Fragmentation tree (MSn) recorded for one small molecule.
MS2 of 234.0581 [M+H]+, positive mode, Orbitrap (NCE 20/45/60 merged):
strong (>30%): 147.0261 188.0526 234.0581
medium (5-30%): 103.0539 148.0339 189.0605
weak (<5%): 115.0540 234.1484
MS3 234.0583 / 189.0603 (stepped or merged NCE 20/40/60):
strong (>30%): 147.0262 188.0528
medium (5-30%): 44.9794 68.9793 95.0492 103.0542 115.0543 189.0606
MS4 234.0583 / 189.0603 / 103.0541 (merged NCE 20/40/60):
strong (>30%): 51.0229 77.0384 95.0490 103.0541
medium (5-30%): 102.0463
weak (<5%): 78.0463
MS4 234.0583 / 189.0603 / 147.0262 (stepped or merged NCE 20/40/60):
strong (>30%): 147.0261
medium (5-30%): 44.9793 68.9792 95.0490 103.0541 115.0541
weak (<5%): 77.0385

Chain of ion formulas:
C12H12NO2S+, minus CHO2 gives C11H11NS+, minus C3H4NS gives C8H7+
C12H12NO2S+, minus CHO2 gives C11H11NS+, minus C2H4N gives C9H7S+
Chemical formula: C12H11NO2S. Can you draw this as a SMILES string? Cc1nc(-c2ccc(CC(=O)O)cc2)cs1.
